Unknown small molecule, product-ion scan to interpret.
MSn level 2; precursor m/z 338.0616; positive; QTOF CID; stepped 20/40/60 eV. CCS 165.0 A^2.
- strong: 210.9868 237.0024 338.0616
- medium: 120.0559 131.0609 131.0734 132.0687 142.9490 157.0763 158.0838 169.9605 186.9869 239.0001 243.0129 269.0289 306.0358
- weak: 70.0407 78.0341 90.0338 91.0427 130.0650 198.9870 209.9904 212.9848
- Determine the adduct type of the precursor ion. [M+H]+
- Provide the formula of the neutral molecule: C13H16BrN5O
- Output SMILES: COC1CC(c2ncn[nH]2)N(c2ccc(Br)c(C)n2)C1
